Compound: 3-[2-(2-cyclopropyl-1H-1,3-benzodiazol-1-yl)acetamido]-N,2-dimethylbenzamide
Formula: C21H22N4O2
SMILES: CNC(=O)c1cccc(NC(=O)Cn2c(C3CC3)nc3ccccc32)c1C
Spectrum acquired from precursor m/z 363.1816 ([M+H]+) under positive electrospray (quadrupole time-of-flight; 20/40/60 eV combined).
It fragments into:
high (above 30% of base peak): 159.093 [C10H11N2+]; 363.182 [C21H23N4O2+]
mid (5-30%): 118.064 [C8H8N+]; 120.081 [C8H10N+]; 146.061 [C9H8NO+]; 156.069 [C10H8N2+]; 157.077 [C10H9N2+]; 171.093 [C11H11N2+]; 332.140 [C20H18N3O2+]
low (below 5%): 131.061 [C8H7N2+]; 148.076 [C9H10NO+]; 199.087 [C12H11N2O+]
Collision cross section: 182.2
